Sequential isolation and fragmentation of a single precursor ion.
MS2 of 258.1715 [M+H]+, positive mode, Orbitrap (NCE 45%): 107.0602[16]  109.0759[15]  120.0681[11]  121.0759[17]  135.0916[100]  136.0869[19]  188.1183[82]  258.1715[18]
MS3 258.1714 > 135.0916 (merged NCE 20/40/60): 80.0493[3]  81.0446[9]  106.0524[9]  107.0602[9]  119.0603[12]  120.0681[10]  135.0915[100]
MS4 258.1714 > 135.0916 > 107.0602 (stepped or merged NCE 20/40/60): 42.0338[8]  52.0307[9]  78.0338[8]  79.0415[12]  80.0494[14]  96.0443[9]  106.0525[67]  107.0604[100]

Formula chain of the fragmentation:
C14H20N5+ -(C6H9N3)-> C8H11N2+ -(C2H4)-> C6H7N2+
formula: C14H19N5
smiles: Cc1cnc(C)c(N2CCC(c3ncc[nH]3)CC2)n1
